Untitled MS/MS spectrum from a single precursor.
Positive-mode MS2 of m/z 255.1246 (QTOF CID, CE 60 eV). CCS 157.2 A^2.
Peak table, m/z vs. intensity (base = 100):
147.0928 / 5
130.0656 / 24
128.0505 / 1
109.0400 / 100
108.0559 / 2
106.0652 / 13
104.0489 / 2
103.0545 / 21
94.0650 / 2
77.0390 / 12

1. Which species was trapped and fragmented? [M+H]+
2. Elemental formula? C14H14N4O
3. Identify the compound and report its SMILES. Cc1cc(-c2nc(CCc3ccccc3)no2)n[nH]1
